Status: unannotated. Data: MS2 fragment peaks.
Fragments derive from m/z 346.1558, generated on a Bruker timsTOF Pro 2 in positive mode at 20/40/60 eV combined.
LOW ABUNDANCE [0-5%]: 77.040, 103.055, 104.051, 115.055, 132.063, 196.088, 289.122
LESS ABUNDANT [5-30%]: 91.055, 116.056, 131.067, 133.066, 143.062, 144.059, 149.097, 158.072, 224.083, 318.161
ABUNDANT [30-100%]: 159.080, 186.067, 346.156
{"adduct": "[M+H]+", "formula": "C21H19N3O2", "groups": "aniline nitrogen; benzene ring; pyrazole", "smiles": "c1c(CC)ccc2c(CNc3ccn(-c4ccccc4)n3)cc(=O)oc12"}
